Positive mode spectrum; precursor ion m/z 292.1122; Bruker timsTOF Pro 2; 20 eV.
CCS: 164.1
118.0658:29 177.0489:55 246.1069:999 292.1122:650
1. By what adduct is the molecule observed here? [M+H]+
2. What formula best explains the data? C14H17N3O2S
3. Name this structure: (2R)-3-phenyl-2-{[3-(propan-2-yl)-1,2,4-thiadiazol-5-yl]amino}propanoic acid
4. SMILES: n1c(C(C)C)nsc1NC(Cc1ccccc1)C(=O)O
